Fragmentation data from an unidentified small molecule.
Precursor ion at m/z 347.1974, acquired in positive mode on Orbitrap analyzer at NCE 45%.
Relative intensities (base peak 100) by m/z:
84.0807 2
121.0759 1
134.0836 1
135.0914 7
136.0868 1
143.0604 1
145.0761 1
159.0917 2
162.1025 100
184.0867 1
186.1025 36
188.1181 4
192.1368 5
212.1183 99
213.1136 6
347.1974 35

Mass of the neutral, [M+H]+ basis: 347.1974 - 1.0073 = 346.1901 Da
Formula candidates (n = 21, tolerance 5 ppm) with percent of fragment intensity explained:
C12H26N8O2S +0.5 ppm, 44%
C16H27FN2O5 -0.8 ppm, 6%
C12H23F5N6 -0.9 ppm, 38%
C20H22N6 -1.4 ppm, 100%
C17H23FN6O -4.7 ppm, 100%
Fragment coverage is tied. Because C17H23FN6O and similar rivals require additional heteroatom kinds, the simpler C20H22N6 is chosen (-1.4 ppm; RDBE 13).
Assigned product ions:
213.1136 C12H13N4+, loss of C8H10N2
212.1183 C13H14N3+, loss of C7H9N3
192.1368 C10H16N4+, loss of C10H7N2
188.1181 C11H14N3+, loss of C9H9N3
186.1025 C11H12N3+, loss of C9H11N3
162.1025 C9H12N3+, loss of C11H11N3
Annotated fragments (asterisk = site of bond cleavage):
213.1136 *c1nc2ccccc2nc1N1CCN(*)CC1
212.1183 *CCN(CC*)c1nc2ccccc2nc1C
188.1181 *CCN(CC*)c1ncnc2c1CCC2
The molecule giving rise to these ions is c1cccc2nc(N3CCN(c4ncnc5c4CCC5)CC3)c(C)nc12 (C20H22N6).
